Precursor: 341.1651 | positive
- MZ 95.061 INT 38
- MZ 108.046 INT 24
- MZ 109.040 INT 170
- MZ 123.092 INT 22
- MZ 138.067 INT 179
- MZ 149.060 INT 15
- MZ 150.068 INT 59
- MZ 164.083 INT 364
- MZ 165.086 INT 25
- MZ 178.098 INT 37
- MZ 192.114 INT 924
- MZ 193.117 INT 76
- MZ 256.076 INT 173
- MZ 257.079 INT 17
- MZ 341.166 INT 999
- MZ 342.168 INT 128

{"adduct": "[M+H]+", "neutral_mass": "340.1569", "formula": "C15H24N4O3S", "smiles": "C1C(S(=O)(=O)NC2CCCC2)CCCN1c1nccc(OC)n1", "instrument": "Bruker timsTOF Pro 2", "collision_energy": "stepped 20/40/60 eV", "ccs": "176.4"}
